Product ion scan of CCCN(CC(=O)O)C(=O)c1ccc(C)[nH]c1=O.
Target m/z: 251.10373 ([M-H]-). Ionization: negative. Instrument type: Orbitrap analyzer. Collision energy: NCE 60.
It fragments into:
>30%:
107.03722 [C6H5NO-], 108.04499 [C6H6NO-], 116.07120 [C5H10NO2-]
5-30%:
41.99808 [CNO-], 66.03441 [C4H4N-], 67.01842 [C4H3O-], 91.01841 [C6H3O-], 94.02929 [C5H4NO-], 121.05291, 123.03205 [C6H5NO2-], 135.03203 [C7H5NO2-], 136.03981 [C7H6NO2-], 146.04800 [C8H6N2O-], 162.04289 [C8H6N2O2-]
<5%:
52.01880 [C3H2N-], 134.02418 [C7H4NO2-]
